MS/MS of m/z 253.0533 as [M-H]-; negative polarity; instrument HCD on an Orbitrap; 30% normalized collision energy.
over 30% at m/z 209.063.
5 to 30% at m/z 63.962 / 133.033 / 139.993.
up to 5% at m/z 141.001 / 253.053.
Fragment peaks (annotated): 209.063 C11H13O2S-, 139.993 C6H4O2S-, 63.962 O2S-
Which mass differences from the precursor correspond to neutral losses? CO2 (carbon dioxide) to 209.063
Formula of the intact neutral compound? C12H14O4S
IHD? 6
Inferred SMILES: O=C(O)c1ccc(S(=O)(=O)C2CCCC2)cc1
